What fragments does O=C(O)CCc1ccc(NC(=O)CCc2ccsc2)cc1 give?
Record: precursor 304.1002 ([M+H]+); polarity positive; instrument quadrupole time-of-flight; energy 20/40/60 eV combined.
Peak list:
strong (>30%): 97.0110 [C5H5S+] 106.0655 [C7H8N+] 111.0267 [C6H7S+] 166.0869 [C9H12NO2+]
medium (5-30%): 77.0392 [C6H5+] 99.0068 139.0218 [C7H7OS+] 148.0767 [C9H10NO+] 244.0797 [C14H14NOS+] 304.1007 [C16H18NO3S+]
weak (<5%): 79.0542 [C6H7+] 120.0810 [C8H10N+]
CCS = 173.1
